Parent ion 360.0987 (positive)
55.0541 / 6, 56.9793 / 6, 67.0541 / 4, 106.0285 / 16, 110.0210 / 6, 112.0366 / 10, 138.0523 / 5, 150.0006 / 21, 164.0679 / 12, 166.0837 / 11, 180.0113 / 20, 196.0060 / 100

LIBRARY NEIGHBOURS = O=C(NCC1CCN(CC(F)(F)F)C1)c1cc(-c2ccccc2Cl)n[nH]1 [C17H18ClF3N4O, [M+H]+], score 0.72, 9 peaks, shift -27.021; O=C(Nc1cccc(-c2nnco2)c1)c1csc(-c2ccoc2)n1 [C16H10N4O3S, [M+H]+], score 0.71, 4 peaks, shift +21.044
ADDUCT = [M+H]+
NEUTRAL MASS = 359.0915
FORMULA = C15H16F3N3O2S
FRAGMENTS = 180.0113 C8H6NO2S+, 150.0006 C7H4NOS+, 106.0285 C6H4NO+
RDBE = 8
NAME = 2-(furan-3-yl)-N-{[1-(2,2,2-trifluoroethyl)pyrrolidin-3-yl]methyl}-1,3-thiazole-4-carboxamide
SMILES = c1sc(-c2ccoc2)nc1C(=O)NCC1CCN(CC(F)(F)F)C1
INSTRUMENT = Orbitrap ID-X
COLLISION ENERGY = NCE 60
